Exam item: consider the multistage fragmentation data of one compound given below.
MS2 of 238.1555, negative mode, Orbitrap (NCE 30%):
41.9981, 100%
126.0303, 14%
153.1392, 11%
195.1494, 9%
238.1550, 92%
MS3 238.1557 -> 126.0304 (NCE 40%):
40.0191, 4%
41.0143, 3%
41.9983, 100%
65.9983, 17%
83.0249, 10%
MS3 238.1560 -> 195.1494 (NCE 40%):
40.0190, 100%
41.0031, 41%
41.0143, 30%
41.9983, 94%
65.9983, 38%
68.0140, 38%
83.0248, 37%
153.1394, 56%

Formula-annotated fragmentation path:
C12H20N3O2- -(C8H16)-> C4H4N3O2-
C12H20N3O2- -(CHNO)-> C11H19N2O-
{"adduct": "[M-H]-", "formula": "C12H21N3O2", "smiles": "CCCCCCCCNc1cc(=O)[nH]c(=O)[nH]1"}
